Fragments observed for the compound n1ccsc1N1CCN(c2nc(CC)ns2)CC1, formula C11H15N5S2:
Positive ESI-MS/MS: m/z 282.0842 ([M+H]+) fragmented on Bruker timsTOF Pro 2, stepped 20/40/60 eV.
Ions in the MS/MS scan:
<masses>282.084 127.033 156.060 153.049 101.018 100.022 111.001 195.070</masses>
<heights>1.00 0.41 0.20 0.19 0.14 0.11 0.06 0.05</heights>
<annotation>"C11H16N5S2+" "C5H7N2S+" "C6H10N3S+" "C7H9N2S+" "C3H5N2S+" "" "C4H3N2S+" "C8H11N4S+"</annotation>
CCS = 164.7
